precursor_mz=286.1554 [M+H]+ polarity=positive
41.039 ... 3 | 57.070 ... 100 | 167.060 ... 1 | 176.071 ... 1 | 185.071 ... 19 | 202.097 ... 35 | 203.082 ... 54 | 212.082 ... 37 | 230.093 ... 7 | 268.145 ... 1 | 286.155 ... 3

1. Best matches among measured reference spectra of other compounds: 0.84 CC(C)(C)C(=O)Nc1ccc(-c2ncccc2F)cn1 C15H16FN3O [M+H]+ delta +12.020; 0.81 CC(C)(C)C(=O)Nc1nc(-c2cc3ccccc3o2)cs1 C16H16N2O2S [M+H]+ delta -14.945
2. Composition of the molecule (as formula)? C16H19N3O2
3. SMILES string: CC(C)(C)C(=O)Nc1ccc(-c2cc(CO)ccn2)cn1
4. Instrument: Orbitrap ID-X
5. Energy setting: NCE 45
